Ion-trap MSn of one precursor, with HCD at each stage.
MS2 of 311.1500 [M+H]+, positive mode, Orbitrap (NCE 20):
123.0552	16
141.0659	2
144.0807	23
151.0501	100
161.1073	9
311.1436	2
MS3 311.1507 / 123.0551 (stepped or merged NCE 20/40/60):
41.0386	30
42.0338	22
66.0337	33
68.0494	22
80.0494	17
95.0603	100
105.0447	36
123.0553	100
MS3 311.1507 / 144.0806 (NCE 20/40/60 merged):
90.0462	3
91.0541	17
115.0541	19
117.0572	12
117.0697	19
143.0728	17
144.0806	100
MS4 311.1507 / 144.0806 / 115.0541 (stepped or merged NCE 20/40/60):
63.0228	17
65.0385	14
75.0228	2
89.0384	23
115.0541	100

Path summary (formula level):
C17H19N4O2+, minus C11H12N2O gives C6H7N2O+
C17H19N4O2+, minus C7H9N3O2 gives C10H10N+, minus CH3N gives C9H7+
1. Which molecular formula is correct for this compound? C17H18N4O2
2. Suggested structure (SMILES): Cc1ccc(=O)n(CC(=O)NCCc2c[nH]c3ccccc23)n1
